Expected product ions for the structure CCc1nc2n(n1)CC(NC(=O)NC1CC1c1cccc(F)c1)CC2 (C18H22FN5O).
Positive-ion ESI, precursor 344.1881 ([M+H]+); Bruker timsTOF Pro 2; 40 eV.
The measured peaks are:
MZ;abundance;Ion
193.1089;100;C9H13N4O+
150.1028;28;C8H12N3+
135.0607;12;C9H8F+
109.0448;4;C7H6F+
152.0868;4;C9H11FN+
167.1294;4;C8H15N4+
115.0545;3;C9H7+
124.0874;2;C6H10N3+
111.0792;2;
344.1882;2;C18H23FN5O+
CCS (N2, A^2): 183.3
